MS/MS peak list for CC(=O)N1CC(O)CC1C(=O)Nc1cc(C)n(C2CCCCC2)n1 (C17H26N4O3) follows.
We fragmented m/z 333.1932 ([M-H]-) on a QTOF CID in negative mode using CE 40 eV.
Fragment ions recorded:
big peaks (over 30%) | 95.050,178.135,291.183
mid-size peaks (5 to 30%) | 84.046,96.058,112.040,122.036,209.104,273.172
small peaks (up to 5%) | 100.042,209.109,292.181
CCS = 193.4
